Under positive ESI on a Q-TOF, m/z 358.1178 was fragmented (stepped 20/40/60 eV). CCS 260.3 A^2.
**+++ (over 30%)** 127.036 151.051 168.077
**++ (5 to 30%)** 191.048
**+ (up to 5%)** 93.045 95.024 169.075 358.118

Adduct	[M+H]+
Neutral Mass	357.1100
Precursor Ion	C16H16F4N3O2+
Fragments	191.048 C9H7F4+, 168.077 C7H10N3O2+, 151.051 C7H7N2O2+
Formula	C16H15F4N3O2
Rdbe	9
Groups	amide, benzene ring, pyrazole, trifluoromethyl, aryl fluoride
Smiles	O=C(NC(CC(F)(F)F)c1ccc(F)cc1)c1cc2n(n1)CCCO2
